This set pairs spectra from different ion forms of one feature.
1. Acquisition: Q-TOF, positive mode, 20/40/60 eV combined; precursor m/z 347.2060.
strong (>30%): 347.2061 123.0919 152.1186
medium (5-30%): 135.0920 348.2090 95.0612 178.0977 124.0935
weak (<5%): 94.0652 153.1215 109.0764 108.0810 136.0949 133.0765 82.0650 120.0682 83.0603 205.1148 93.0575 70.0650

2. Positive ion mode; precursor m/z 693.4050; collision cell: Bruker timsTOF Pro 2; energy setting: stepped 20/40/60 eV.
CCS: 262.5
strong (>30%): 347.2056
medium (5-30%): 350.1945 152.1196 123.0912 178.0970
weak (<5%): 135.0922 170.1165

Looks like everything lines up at 346.1987 from 347.2060 as [M+H]+, 346.1989 from 693.4050 as [2M+H]+ neutral.
FORMULA	C16H25F3N4O
FRAGMENTS	from the [M+H]+ precursor, 178.0977 C9H12N3O+, 152.1186 C8H14N3+, 135.0920 C8H11N2+, 123.0919 C7H11N2+, 94.0652 C6H8N+
SMILES	CC(C)(C)CC(NC(=O)N1CCC(c2cnn(C)c2)C1)C(F)(F)F
